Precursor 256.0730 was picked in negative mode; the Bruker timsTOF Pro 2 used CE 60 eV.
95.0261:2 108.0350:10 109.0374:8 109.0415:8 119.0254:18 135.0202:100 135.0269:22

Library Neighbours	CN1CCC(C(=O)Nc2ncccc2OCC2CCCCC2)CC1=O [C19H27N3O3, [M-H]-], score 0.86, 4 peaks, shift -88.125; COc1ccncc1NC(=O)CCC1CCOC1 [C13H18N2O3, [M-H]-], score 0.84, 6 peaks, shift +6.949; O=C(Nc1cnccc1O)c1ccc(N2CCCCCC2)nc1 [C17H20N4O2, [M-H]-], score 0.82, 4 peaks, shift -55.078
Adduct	[M-H]-
Neutral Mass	257.0800
Candidate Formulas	C13H11N3O3 (+0.9 ppm), C11H13F2N3S (+1.8 ppm), C12H16ClNO3 (-6.2 ppm); 22 CHNOPSFCl formulas within 10 ppm
Formula	C13H11N3O3
Fragments	135.0202 C6H3N2O2-, 119.0254 C6H3N2O-, 109.0415 C5H5N2O-, 108.0350 C5H4N2O-
Smiles	NC(=O)c1cccc(C(=O)Nc2ncccc2O)c1
Name	N1-(3-hydroxypyridin-2-yl)benzene-1,3-dicarboxamide
